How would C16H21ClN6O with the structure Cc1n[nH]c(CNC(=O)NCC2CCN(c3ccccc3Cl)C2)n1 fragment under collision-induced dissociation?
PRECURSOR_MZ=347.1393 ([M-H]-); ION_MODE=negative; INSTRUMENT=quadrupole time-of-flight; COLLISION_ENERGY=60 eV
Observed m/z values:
<pre>
111.0679, 100 [C4H7N4-]
95.0490, 40 [C6H7O-]
82.0412, 18 [C3H4N3-]
</pre>
CCS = 181.4
